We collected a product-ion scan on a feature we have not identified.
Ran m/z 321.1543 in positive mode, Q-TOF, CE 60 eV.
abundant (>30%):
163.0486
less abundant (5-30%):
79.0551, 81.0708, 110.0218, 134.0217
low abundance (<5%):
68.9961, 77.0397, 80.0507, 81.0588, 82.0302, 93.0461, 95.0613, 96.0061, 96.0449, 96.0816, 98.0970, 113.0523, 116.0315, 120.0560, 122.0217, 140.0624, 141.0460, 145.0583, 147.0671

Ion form [M+H]+; neutral M computed as 321.1543 - 1.0073 = 320.1470.
32 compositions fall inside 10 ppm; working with C13H19F3N4O2 (+3.2 ppm; RDBE 5).
Fragment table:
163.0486 C6H6F3N2+, loss of C7H14N2O2
134.0217 C5H3F3N+, loss of C8H17N3O2
81.0708 C6H9+, loss of C7H11F3N4O2
We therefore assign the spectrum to CC1CN(C(=O)NCc2cn(C)nc2C(F)(F)F)CC1CO, a compound of formula C13H19F3N4O2.
